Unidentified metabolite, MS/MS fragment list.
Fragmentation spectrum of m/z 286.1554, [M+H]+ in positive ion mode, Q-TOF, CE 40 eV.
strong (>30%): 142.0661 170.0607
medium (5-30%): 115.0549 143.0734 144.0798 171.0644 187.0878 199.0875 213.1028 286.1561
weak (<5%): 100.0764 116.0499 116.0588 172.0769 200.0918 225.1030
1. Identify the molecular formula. C16H19N3O2
2. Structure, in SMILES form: Cc1ccc2cc(C(=O)NCC3CNCCO3)ccc2n1
3. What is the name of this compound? 2-methyl-N-[(morpholin-2-yl)methyl]quinoline-6-carboxamide
